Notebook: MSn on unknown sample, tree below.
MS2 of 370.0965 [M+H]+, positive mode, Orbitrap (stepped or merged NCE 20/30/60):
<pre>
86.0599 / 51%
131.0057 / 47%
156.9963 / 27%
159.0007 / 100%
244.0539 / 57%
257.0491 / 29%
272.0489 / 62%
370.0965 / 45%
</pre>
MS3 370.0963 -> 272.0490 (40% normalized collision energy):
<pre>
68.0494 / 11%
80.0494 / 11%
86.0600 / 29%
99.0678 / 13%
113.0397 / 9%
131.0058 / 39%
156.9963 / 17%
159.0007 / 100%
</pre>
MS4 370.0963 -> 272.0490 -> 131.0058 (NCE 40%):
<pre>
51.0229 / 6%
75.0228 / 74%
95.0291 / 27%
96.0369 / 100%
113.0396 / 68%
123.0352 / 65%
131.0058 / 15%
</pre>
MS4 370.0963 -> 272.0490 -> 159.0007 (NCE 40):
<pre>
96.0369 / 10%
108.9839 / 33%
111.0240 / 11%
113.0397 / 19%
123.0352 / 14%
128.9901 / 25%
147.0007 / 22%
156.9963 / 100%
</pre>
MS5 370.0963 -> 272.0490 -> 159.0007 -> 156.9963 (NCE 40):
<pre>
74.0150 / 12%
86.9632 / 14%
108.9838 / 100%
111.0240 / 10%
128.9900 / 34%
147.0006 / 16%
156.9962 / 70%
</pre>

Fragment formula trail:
C16H18ClFN3O4+ -(C4H6N2O)-> C12H12ClFNO3+ -(C6H7NO3)-> C6H5ClF+
C16H18ClFN3O4+ -(C4H6N2O)-> C12H12ClFNO3+ -(C5H7NO2)-> C7H5ClFO+
{"formula": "C16H17ClFN3O4", "smiles": "CCc1nnc(C2CC(O)CN2C(=O)COc2ccc(F)c(Cl)c2)o1"}
